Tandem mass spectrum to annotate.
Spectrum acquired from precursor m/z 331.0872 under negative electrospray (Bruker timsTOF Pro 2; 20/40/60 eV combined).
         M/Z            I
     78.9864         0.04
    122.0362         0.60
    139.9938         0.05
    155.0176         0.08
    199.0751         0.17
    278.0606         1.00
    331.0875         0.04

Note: [M-H]- assumed; M = 331.0872 + 1.0073 = 332.0945 Da.
Taking C15H16N4O3S from the 79 candidates at 10 ppm (+0.5 ppm error, RDBE 10).
Breaking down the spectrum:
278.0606 C12H12N3O3S-, loss of C3H3N
155.0176 C7H7O2S-, loss of C8H8N4O
122.0362 C5H4N3O-, loss of C10H11NO2S
78.9864 CH3O2S-, loss of C14H12N4O
Annotation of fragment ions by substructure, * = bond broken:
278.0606 *n1nc(C)cc1NC(=O)c1ccc(S(C)(=O)=O)cc1
155.0176 *c1ccc(S(C)(=O)=O)cc1
122.0362 *C(=O)Nc1cc(C)nn1*
78.9864 *S(C)(=O)=O
This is N-[1-(2-cyanoethyl)-3-methyl-1H-pyrazol-5-yl]-4-methanesulfonylbenzamide (C15H16N4O3S): Cc1cc(NC(=O)c2ccc(S(C)(=O)=O)cc2)n(CCC#N)n1
